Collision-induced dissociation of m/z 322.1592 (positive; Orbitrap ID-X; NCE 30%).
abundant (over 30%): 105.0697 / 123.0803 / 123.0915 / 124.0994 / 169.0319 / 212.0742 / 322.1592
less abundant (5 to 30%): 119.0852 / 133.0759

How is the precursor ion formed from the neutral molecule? [M+H]+. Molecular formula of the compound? C16H23N3O2S. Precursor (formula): C16H24N3O2S+. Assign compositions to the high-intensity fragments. 212.0742 C10H14NO2S+, 169.0319 C8H9O2S+, 124.0994 C7H12N2+, 123.0915 C7H11N2+, 105.0697 C8H9+. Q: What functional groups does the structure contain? sulfonamide; benzene ring; pyrazole. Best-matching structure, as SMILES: Cc1ccc(C)c(S(=O)(=O)N(C)Cc2c(C)nn(C)c2C)c1.
